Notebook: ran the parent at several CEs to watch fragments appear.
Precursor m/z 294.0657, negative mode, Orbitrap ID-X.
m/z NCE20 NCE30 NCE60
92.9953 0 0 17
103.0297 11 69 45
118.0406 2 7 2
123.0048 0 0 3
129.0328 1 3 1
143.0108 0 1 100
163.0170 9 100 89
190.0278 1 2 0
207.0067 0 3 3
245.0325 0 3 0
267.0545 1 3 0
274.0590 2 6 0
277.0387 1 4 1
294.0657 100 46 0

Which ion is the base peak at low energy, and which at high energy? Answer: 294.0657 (C14H8F4N3-) and 143.0108 (C7H2F3-), respectively.
Adduct	[M-H]-
Formula	C14H9F4N3
Smiles	N#Cc1ccc(NCc2cc(F)cc(C(F)(F)F)c2)cn1
